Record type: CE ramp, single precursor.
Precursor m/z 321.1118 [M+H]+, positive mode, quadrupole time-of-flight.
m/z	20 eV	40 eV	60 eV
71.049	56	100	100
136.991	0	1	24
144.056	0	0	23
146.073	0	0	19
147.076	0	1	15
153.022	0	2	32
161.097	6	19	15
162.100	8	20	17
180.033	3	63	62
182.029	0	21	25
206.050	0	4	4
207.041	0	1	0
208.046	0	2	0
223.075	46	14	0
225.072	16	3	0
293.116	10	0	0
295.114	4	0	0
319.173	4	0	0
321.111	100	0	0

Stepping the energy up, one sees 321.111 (C15H18ClN4O2+) lose its lead to 71.049 (C4H7O+).
{"fragments": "223.075 C10H12ClN4+; 180.033 C8H7ClN3+; 153.022 C7H6ClN2+; 144.056 C8H6N3+; 136.991 C6H2ClN2+; 71.049 C4H7O+", "formula": "C15H17ClN4O2", "smiles": "N#Cc1cnc(N2CCN(C(=O)C3CCCO3)CC2)c(Cl)c1"}
